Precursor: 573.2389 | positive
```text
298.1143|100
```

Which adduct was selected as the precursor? [2M+Na]+. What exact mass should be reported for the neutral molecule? 275.1245. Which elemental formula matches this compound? C12H16F3N3O. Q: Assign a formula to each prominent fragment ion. 298.1143 C12H16F3N3NaO+. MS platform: Bruker timsTOF Pro 2. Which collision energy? stepped 20/40/60 eV. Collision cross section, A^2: 233.4.
